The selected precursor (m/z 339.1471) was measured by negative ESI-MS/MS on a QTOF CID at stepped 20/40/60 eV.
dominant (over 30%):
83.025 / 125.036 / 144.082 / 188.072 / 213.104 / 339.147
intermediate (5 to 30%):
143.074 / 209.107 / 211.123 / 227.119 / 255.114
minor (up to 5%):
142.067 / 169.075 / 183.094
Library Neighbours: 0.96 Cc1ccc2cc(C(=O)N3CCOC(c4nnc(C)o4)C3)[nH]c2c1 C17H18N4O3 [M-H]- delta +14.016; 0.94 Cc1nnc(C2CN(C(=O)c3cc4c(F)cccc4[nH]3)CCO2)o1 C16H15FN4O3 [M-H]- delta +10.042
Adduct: [M-H]-
Formula: C18H20N4O3
Fragments: 255.114 C15H15N2O2-, 213.104 C13H13N2O-, 144.082 C10H10N-, 125.036 C5H5N2O2-, 83.025 C3H3N2O-
Smiles: Cc1nnc(C2CN(C(=O)c3cc4c(C)c(C)ccc4[nH]3)CCO2)o1
